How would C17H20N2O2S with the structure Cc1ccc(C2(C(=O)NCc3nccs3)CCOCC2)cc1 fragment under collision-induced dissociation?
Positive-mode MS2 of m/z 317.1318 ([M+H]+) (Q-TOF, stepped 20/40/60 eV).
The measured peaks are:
High (> 30 %): 105.0706	117.0707	175.1127
Mid (5–30 %): 91.0549	115.0549	119.0864	130.0782	131.0863	142.0784	145.1021	147.0812	157.1020	317.1321
Low (≤ 5 %): 83.0494	115.0332	129.0704
